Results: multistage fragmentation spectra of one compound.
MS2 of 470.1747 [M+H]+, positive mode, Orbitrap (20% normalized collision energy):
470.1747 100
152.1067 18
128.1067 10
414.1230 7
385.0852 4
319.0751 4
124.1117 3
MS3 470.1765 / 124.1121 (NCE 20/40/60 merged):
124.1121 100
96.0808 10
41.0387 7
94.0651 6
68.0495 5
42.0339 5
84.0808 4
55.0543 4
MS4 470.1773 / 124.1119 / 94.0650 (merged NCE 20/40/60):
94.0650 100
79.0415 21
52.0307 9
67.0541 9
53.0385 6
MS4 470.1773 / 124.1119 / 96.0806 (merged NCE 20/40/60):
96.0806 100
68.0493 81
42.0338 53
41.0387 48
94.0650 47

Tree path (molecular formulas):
C24H26ClFN5O2+, minus C16H12ClFN4O2 gives C8H14N+, minus C2H6 gives C6H8N+
C24H26ClFN5O2+, minus C16H12ClFN4O2 gives C8H14N+, minus C2H4 gives C6H10N+
FORMULA: C24H25ClFN5O2
CLASS: Diazanaphthalenes / Benzodiazines
SMILES: C1CCCCN1CC=CC(=O)Nc1cc2c(Nc3ccc(F)c(Cl)c3)ncnc2cc1OC
NAME: Dacomitinib
